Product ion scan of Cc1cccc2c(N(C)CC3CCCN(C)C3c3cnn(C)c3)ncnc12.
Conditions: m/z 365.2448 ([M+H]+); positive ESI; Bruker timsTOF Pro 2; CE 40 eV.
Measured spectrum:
Ion m/z	abundance
95.061	0.139
135.092	0.092
143.061	0.068
145.077	0.176
171.080	0.192
178.134	0.055
186.103	1.000
192.150	0.138
CCS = 190.3
